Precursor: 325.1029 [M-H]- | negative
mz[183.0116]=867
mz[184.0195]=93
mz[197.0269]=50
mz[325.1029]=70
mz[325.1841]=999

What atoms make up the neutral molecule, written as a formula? C18H18N2O2S. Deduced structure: Cc1ccsc1CCC(=O)NCc1cncc(-c2ccoc2)c1. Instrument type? Orbitrap ID-X. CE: stepped or merged NCE 20/60.
